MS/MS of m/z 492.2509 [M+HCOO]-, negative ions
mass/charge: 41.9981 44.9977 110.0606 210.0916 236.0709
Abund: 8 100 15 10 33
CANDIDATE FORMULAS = C20H39ClN5O2P (-0.7 ppm), C27H33N3O3 (+1.1 ppm), C23H37F3NO2P (+2.9 ppm), C22H33F4N3O2 (+4.0 ppm); 46 CHNOPSFCl formulas within 5 ppm
FORMULA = C27H33N3O3
FRAGMENTS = 236.0709 C15H10NO2-; 210.0916 C14H12NO-; 110.0606 C6H8NO-
RDBE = 13
GROUPS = amide, urea, benzene ring, piperidine
SMILES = C1COc2ccc(-c3cccc(NC(=O)N4CCC(C(=O)N5CCC(C)CC5)CC4)c3)cc21
INSTRUMENT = Orbitrap ID-X
COLLISION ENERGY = 60% (normalized)
